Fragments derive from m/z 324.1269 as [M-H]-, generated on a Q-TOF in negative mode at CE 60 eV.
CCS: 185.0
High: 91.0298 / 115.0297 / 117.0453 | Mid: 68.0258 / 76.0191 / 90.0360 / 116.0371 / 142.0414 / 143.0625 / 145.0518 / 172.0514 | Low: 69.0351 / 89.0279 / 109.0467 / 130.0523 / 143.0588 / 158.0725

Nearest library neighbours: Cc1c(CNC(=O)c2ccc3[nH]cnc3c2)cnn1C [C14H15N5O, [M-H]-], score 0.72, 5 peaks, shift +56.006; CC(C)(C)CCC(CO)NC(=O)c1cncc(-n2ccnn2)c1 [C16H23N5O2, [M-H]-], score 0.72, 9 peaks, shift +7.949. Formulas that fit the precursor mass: C11H21ClF5N3 (-0.7 ppm), C17H16FN5O (+0.9 ppm), C14H25F2NOS2 (-1.2 ppm), C10H24N5O3PS (+1.3 ppm), C14H17F2N5O2 (-2.6 ppm); 40 CHNOPSFCl formulas within 10 ppm. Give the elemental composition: C17H16FN5O. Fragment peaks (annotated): 117.0453 C7H5N2-, 115.0297 C7H3N2-, 91.0298 C5H3N2-, 76.0191 C5H2N-, 68.0258 C2H2N3-. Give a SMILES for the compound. O=C(NCCCc1cccc(F)c1)c1cncc(-n2ccnn2)c1. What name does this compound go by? N-[3-(3-fluorophenyl)propyl]-5-(1H-1,2,3-triazol-1-yl)pyridine-3-carboxamide.
